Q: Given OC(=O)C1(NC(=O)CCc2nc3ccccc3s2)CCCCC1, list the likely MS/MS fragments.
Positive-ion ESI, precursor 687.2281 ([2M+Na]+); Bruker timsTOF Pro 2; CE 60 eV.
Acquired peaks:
mz,intensity
120.080,7
166.085,22
190.032,9
230.025,100
232.019,3
355.108,45
